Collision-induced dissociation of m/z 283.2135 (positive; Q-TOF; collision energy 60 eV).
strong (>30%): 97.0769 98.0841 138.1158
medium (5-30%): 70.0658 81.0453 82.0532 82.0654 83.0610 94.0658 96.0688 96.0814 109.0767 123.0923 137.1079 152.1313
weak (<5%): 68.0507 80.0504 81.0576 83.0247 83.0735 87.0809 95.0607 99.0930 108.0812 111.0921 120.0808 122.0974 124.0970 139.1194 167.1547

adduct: [M+H]+
candidate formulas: C11H27FN4O3 (-1.8 ppm), C14H26N4O2 (+2.3 ppm), C9H27ClN8 (+5.3 ppm)
formula: C14H26N4O2
precursor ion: C14H27N4O2+
fragments: 138.1158 C8H14N2+, 137.1079 C8H13N2+, 123.0923 C7H11N2+, 97.0769 C5H9N2+, 96.0688 C5H8N2+, 83.0610 C4H7N2+, 82.0654 C5H8N+, 82.0532 C4H6N2+
smiles: CCC(C)(CN1CCN(C)C(c2nc(C)no2)C1)OC
name: 4-(2-methoxy-2-methylbutyl)-1-methyl-2-(3-methyl-1,2,4-oxadiazol-5-yl)piperazine
